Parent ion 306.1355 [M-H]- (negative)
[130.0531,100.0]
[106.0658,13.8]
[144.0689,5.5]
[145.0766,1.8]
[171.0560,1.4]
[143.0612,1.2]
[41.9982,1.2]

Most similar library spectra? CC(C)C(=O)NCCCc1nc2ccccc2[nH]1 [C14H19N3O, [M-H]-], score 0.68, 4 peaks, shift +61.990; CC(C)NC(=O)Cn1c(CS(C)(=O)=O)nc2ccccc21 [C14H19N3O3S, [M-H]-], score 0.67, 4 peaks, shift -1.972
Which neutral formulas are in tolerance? C9H21N7O3S (+0.4 ppm), C17H17N5O (-1.7 ppm), C9H19ClFN9 (-2.7 ppm); 11 CHNOPSFCl formulas within 5 ppm
Predicted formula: C17H17N5O
Main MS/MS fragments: 130.0531 C8H6N2-, 106.0658 C7H8N-
Structure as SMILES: c1cc(NC(=O)Nc2ccccc2C)ccc1-n1cc(C)nn1
Proposed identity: DDX3-IN-1
Which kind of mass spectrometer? Orbitrap ID-X
Energy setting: NCE 60
